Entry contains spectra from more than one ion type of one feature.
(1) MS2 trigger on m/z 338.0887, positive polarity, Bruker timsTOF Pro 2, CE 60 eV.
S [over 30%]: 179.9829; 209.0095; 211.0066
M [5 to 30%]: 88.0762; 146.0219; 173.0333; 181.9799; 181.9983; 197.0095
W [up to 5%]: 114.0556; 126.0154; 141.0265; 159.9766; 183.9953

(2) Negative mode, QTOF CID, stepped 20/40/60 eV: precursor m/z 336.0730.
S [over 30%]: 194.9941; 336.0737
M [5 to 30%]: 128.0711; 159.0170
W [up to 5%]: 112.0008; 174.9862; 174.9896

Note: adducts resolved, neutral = 337.0814 from 338.0887 as [M+H]+, 337.0803 from 336.0730 as [M-H]-.
formula	C13H15ClF3N3O2
fragments	from the [M-H]- precursor, 194.9941 C6H3ClF3N2-; 174.9862 C6H2ClF2N2-; 159.0170 C6H2F3N2-; 128.0711 C6H10NO2-
smiles	O=C(CCNc1ncc(C(F)(F)F)cc1Cl)N1CCOCC1
name	3-{[3-chloro-5-(trifluoromethyl)pyridin-2-yl]amino}-1-(morpholin-4-yl)propan-1-one
